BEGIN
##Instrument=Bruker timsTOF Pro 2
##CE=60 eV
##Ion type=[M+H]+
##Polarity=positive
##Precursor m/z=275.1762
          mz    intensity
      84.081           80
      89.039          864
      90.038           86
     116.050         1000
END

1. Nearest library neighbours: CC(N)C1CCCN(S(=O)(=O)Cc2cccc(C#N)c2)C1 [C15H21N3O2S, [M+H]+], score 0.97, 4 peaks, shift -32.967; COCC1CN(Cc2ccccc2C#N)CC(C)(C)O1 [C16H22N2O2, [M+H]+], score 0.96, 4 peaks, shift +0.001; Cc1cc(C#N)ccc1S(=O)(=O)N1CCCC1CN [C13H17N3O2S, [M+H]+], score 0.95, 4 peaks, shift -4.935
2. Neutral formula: C16H22N2O2
3. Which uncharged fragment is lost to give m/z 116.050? C8H17NO2
4. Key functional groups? methoxy, tertiary amine, nitrile, benzene ring, morpholine
5. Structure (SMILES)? COCC1CN(Cc2ccc(C#N)cc2)CC(C)(C)O1
